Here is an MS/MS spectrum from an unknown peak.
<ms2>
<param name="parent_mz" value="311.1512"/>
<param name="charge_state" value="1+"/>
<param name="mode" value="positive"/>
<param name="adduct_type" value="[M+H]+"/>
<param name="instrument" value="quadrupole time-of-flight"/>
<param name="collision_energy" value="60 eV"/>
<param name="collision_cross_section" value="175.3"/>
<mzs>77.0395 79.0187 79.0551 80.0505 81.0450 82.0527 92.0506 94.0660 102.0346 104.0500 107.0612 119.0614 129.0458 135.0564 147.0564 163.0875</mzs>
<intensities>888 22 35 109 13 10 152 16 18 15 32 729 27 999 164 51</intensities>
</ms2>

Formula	C17H18N4O2
Smiles	CCn1nc(C2CC2)cc1C(=O)N1CC(=O)Nc2ccccc21
Name	4-(3-cyclopropyl-1-ethyl-1H-pyrazole-5-carbonyl)-1,2,3,4-tetrahydroquinoxalin-2-one
